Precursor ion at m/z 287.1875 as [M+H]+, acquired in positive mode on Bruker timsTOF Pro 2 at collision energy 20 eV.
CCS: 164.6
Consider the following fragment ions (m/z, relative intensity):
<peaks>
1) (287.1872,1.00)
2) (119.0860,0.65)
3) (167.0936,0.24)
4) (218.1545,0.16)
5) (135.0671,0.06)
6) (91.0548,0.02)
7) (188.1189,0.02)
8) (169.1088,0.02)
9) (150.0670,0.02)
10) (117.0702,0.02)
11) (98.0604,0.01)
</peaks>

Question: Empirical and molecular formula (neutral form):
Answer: C16H22N4O
Question: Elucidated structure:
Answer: CCc1ccccc1CN1CC(OC)CC1c1ncn[nH]1
